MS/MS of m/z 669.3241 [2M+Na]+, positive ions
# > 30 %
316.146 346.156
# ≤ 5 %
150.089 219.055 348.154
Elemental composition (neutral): C16H25N3O2S
Which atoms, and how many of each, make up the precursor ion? C32H50N6NaO4S2+
Determine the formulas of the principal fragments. 316.146 C15H23N3NaOS+
Structure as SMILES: C1CN(C(=O)NCCc2csc(C(C)C)n2)CCC12CCO2
Instrument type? Bruker timsTOF Pro 2
Collision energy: 60 eV
CCS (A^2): 257.2
